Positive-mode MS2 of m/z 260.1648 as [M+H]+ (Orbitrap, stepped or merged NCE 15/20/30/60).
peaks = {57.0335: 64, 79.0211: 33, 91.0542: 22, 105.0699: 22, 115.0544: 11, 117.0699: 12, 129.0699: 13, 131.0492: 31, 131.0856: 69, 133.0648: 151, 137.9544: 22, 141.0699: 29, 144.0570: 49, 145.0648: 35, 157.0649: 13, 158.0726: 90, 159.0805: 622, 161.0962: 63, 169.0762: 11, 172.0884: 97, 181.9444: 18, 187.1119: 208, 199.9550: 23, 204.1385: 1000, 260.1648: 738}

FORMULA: C16H21NO2
PRECURSOR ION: C16H22NO2+
SMILES: CCC(=O)NCCC1CCc2ccc3c(c21)CCO3
NAME: Ramelteon
